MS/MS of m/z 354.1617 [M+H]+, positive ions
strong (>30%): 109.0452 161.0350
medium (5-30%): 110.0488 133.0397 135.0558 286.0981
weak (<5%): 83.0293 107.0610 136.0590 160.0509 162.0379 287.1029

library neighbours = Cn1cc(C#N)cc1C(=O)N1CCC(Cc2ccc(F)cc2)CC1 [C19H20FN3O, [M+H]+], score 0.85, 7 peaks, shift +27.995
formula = C20H20FN3O2
fragments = 161.0350 C8H5N2O2+; 135.0558 C7H7N2O+; 109.0452 C7H6F+
smiles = O=C(c1ccc2[nH]c(=O)[nH]c2c1)N(Cc1cccc(F)c1)C1CCCC1
instrument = Bruker timsTOF Pro 2
collision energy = 40 eV
ccs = 187.9
